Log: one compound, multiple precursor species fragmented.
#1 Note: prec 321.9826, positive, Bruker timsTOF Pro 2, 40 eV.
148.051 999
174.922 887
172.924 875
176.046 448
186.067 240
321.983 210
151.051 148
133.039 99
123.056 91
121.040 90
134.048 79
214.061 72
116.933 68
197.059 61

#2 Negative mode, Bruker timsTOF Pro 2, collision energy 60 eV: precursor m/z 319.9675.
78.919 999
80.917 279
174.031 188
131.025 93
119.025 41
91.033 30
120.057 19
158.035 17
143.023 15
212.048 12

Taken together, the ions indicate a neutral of 320.9753 from 321.9826 as [M+H]+; 320.9748 from 319.9675 as [M-H]-.
Give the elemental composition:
C12H8BrN3O3
Fragmentation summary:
from the [M-H]- precursor, 174.031 C8H4N3O2-; 131.025 C7H3N2O-; 78.919 Br-
Q: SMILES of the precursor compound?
c1c(NC(=O)c2ccc(Br)o2)ccc2[nH]c(=O)[nH]c12
